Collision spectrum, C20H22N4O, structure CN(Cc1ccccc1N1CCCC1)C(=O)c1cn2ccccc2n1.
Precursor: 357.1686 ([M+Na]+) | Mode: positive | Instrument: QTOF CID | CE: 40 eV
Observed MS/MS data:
198.0684 | 7.4%; 160.1135 | 100.0%; 145.0889 | 7.3%; 140.0689 | 2.1%; 118.0652 | 6.7%; 91.0558 | 7.1%
CCS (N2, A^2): 190.9
